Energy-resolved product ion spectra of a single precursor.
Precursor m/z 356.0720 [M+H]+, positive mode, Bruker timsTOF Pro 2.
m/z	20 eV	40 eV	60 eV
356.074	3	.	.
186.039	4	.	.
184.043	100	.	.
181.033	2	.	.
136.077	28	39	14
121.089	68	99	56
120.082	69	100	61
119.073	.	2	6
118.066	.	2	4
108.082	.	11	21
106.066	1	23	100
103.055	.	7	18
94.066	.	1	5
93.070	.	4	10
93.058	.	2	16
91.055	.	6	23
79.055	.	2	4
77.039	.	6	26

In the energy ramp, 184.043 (C8H10NO2S+) starts as the base peak and 106.066 (C7H8N+) ends as it.
Q: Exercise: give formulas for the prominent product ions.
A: 184.043 C8H10NO2S+, 121.089 C8H11N+, 120.082 C8H10N+, 108.082 C7H10N+, 106.066 C7H8N+, 103.055 C8H7+, 91.055 C7H7+, 77.039 C6H5+
Q: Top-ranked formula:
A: C16H18ClNO4S
Q: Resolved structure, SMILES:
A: COc1cc(S(=O)(=O)Nc2cccc(C)c2C)c(OC)cc1Cl
